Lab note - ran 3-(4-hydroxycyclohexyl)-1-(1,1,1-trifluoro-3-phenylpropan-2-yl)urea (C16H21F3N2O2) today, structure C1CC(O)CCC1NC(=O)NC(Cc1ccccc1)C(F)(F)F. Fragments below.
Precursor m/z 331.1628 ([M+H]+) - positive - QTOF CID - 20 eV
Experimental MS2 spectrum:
> 30 %: 190.084,331.164. 5–30 %: 98.097,173.058,233.090,313.153. ≤ 5 %: 81.071.
Ion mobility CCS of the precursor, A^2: 172.5
